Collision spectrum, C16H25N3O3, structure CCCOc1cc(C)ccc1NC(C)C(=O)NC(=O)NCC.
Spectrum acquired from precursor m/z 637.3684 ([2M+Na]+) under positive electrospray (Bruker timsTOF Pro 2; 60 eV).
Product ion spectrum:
mz[214.121]=1.00
mz[193.137]=0.08
mz[193.131]=0.12
mz[192.140]=0.21
